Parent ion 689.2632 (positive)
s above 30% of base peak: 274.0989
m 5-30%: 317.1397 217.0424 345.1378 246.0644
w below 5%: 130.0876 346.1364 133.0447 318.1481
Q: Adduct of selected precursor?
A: [2M+H]+
Q: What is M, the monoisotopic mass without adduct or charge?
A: 344.1285
Q: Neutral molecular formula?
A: C17H17FN4O3
Q: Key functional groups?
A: amide; lactam; benzene ring; aryl fluoride
Q: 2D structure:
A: CC1C(=O)NCCCN1C(=O)c1ccc(=O)n(-c2ccc(F)cc2)n1
Q: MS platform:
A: Bruker timsTOF Pro 2
Q: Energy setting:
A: 60 eV
Q: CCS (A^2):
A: 245.3
